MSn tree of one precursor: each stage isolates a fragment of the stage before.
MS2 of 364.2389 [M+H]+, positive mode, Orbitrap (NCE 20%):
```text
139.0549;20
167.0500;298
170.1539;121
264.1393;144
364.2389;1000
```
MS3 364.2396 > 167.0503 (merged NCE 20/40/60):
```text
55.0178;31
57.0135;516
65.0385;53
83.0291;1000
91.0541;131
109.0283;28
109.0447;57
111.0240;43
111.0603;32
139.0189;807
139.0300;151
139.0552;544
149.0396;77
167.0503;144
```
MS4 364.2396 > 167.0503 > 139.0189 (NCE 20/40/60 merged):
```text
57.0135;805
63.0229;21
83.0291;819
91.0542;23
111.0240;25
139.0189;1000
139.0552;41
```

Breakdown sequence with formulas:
C20H31FN3O2+ -(C11H23N3)-> C9H8FO2+ -(C2H4)-> C7H4FO2+
{"formula": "C20H30FN3O2", "smiles": "CCOc1c(F)cccc1C(=O)N1CCC(CN2CCN(C)CC2)CC1"}
